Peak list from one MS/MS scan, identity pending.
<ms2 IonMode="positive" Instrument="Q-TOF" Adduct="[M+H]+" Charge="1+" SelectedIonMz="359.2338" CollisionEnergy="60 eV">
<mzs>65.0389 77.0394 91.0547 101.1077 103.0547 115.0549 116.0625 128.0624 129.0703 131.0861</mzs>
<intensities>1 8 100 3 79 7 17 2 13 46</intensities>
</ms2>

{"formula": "C21H30N2O3", "smiles": "CC(C)COC(=O)N1CCCN(C(=O)C2(c3ccccc3)CCC2)CC1"}
